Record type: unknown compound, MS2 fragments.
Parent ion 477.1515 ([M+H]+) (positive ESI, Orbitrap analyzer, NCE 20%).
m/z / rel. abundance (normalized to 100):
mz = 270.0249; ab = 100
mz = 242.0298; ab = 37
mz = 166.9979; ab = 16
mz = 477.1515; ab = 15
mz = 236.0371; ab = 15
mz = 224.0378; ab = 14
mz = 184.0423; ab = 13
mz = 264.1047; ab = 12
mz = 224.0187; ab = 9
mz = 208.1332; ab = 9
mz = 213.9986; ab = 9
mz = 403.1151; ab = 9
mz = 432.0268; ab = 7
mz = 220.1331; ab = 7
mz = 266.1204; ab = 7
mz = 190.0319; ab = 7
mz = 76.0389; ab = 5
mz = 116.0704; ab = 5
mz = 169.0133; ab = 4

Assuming [M+H]+, subtracting the adduct gives 477.1515 - 1.0073 = 476.1442 Da for the neutral.
Note: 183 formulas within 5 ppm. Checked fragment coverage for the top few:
C21H22F2N6O3S 0.0 ppm, 97%
C23H28N2O5S2 +0.5 ppm, 97%
C15H24N8O8S +0.9 ppm, 97%
The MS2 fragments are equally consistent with C23H28N2O5S2 and with C15H24N8O8S; C23H28N2O5S2 is the formula (+0.5 ppm, RDBE 11).
Working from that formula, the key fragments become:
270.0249 C11H12NO3S2+, loss of C12H17NO2
264.1047 C14H18NO2S+, loss of C9H11NO3S
242.0298 C10H12NO2S2+, loss of C13H17NO3
236.0371 C11H10NO3S+, loss of C12H19NO2S
224.0378 C10H10NO3S+, loss of C13H19NO2S
224.0187 C10H10NOS2+, loss of C13H19NO4
213.9986 C8H8NO2S2+, loss of C15H21NO3
208.1332 C12H18NO2+, loss of C11H11NO3S2
184.0423 C8H10NO2S+, loss of C15H19NO3S
Thus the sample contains Temocapril (C23H28N2O5S2), drawn as CCOC(=O)C(CCc1ccccc1)NC1CSC(c2cccs2)CN(CC(=O)O)C1=O.
Stereochemistry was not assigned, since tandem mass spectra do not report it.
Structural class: Organic acids and derivatives > Carboxylic acids and derivatives > Amino acids, peptides, and analogues
